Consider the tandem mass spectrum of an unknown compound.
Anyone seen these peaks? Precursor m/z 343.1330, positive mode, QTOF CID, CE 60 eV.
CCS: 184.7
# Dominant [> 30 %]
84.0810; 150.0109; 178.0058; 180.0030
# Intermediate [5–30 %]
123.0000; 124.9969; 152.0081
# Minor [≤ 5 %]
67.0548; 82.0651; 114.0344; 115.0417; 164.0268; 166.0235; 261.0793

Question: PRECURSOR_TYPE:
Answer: [M+H]+
Question: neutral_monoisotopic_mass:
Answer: 342.1247
Question: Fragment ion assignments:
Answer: 178.0058 C9H5ClNO+, 150.0109 C8H5ClN+, 115.0417 C8H5N+, 114.0344 C8H4N+, 84.0810 C5H10N+
Question: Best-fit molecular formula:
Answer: C18H19ClN4O
Question: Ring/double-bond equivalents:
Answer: 11
Question: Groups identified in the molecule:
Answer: amide, benzene ring, indole, pyrrolidine, pyrazole, aryl chloride
Question: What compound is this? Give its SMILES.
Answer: C1CCC(Cn2cc(C)cn2)N1C(=O)c1c[nH]c2cc(Cl)ccc12
Question: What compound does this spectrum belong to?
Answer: 6-chloro-3-{2-[(4-methyl-1H-pyrazol-1-yl)methyl]pyrrolidine-1-carbonyl}-1H-indole
